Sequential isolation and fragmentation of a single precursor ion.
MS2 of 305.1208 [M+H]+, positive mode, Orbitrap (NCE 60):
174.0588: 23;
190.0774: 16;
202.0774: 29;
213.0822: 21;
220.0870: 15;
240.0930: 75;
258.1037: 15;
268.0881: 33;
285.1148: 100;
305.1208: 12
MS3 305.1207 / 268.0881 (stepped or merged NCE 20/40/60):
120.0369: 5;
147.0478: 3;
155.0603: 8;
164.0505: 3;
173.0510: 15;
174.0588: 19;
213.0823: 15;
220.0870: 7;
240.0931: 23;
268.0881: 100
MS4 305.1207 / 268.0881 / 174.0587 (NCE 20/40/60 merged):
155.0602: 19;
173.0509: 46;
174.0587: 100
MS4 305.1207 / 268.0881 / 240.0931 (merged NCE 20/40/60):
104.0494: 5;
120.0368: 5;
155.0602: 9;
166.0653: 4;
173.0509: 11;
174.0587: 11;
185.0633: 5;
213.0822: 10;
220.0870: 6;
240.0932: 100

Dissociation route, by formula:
C15H15F2N4O+, minus FH4N gives C15H11FN3O+, minus C5H4NO gives C10H7FN2+
C15H15F2N4O+, minus FH4N gives C15H11FN3O+, minus CO gives C14H11FN3+
What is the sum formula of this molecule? C15H14F2N4O
Deduced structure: NC(=O)C1(F)CCN(c2ncnc(-c3ccccc3)c2F)C1
